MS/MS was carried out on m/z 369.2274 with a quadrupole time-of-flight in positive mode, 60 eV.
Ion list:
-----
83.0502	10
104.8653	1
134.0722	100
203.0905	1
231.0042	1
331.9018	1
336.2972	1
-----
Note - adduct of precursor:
[M+Na]+
Neutral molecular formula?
C19H30N4O2
Identify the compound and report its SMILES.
CN(C)Cc1ccc(N2CCN(C(=O)CC3CCCCO3)CC2)nc1
